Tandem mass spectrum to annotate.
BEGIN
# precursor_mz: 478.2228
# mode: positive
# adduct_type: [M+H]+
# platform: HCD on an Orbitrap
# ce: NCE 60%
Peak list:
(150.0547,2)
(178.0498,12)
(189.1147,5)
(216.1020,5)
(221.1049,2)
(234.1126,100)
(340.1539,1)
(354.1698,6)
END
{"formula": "C28H31NO6", "smiles": "COc1ccc(C2C(C(=O)OCCOc3ccccc3)=C(C)NC3=C2C(=O)CC(C)(C)C3)cc1O"}
